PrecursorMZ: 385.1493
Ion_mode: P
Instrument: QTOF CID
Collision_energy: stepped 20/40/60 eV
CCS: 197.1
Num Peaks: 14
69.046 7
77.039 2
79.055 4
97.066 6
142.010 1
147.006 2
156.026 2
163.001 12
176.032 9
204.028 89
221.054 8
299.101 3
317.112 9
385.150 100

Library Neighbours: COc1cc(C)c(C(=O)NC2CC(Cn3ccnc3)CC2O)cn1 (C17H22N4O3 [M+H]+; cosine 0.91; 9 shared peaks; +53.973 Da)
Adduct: [M+H]+
Neutral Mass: 384.1409
Candidate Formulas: C14H29ClN4O2S2 (-0.1 ppm), C17H19F3N4O3 (+2.9 ppm), C12H22F2N6O4S (+7.5 ppm), C14H21ClF4N6 (-8.4 ppm), C19H22F2O6 (+9.3 ppm); 120 CHNOPSFCl formulas within 10 ppm
Formula: C17H19F3N4O3
Fragments: 317.112 C14H16F3N2O3+; 221.054 C8H8F3N2O2+; 204.028 C8H5F3NO2+; 176.032 C7H5F3NO+; 97.066 C6H9O+; 69.046 C3H5N2+
Smiles: COc1ncc(C(=O)NC2CC(Cn3ccnc3)CC2O)cc1C(F)(F)F
